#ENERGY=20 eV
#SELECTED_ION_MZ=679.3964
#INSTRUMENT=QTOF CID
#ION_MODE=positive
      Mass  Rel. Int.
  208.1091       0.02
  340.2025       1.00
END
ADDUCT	[2M+H]+
FORMULA	C20H25N3O2
FRAGMENTS	340.2025 C20H26N3O2+
SMILES	Cc1cccc(C(C)NC(=O)c2c[nH]c(C(=O)N3CCCC3)c2)c1C
